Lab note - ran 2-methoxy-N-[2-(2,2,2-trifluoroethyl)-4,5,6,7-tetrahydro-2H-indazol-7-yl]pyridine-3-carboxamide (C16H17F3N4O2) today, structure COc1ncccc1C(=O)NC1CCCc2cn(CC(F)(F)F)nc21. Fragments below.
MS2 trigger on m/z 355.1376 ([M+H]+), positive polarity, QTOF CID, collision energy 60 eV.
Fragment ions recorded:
s (over 30%) | 203.080 / 163.055 / 119.061 / 136.040
m (5 to 30%) | 94.066 / 133.077 / 110.022 / 120.069 / 176.069 / 183.074 / 162.054 / 83.011 / 78.035 / 93.058 / 77.039 / 106.066
CCS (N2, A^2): 176.0
